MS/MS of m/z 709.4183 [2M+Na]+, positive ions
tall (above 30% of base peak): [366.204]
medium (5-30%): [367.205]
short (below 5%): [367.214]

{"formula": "C21H29NO3", "instrument": "Bruker timsTOF Pro 2", "collision_energy": "60 eV", "ccs": "268.2"}
